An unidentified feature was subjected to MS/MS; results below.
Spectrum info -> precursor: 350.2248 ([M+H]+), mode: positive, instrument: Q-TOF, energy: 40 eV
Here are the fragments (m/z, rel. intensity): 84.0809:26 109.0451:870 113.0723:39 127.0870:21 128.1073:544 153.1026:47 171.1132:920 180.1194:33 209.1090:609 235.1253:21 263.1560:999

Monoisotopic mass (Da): 349.2166
Precursor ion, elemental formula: C19H29FN3O2+
Main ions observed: 263.1560 C15H20FN2O+, 209.1090 C11H14FN2O+, 171.1132 C8H15N2O2+, 128.1073 C7H14NO+, 109.0451 C7H6F+
m/z 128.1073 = C7H14NO+
Neutral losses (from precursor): C4H9NO (morpholine) to 263.1560
Which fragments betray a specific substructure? 109.0451 = fluorobenzyl
Suggest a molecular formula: C19H28FN3O2
Total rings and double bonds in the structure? 7
Which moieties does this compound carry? tertiary amine; urea; benzene ring; morpholine; aryl fluoride
In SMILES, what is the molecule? CC(CN1CCOCC1)NC(=O)N(Cc1ccccc1F)C1CCC1
